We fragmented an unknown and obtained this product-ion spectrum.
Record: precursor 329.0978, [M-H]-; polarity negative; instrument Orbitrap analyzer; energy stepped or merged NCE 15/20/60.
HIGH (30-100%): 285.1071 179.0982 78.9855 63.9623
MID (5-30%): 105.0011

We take [M-H]-, so the intact neutral weighs 329.0978 + 1.0073 = 330.1051 Da.
Accurate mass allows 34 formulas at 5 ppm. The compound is C14H19FN2O4S (+0.4 ppm, 6 rings plus double bonds).
Annotated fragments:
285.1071 C13H18FN2O2S-, loss of carbon dioxide (CO2)
179.0982 C10H12FN2-, loss of C4H6O4S
105.0011 C3H5O2S-, loss of C11H13FN2O2
78.9855 CH3O2S-, loss of C13H15FN2O2
63.9623 O2S-, loss of C14H18FN2O2
Formula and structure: C14H19FN2O4S; OC(=O)CS(=O)(=O)CCN1CCN(c2ccc(F)cc2)CC1
